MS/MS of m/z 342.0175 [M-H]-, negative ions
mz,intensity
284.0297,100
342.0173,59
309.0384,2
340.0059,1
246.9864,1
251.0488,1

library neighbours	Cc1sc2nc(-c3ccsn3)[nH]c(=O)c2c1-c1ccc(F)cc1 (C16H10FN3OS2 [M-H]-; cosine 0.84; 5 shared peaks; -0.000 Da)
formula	C16H10FN3OS2
smiles	c12c(-c3ccc(F)cc3)c(C)sc1nc(-c1nccs1)[nH]c2=O
instrument	Bruker timsTOF Pro 2
collision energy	40 eV
ccs	179.2
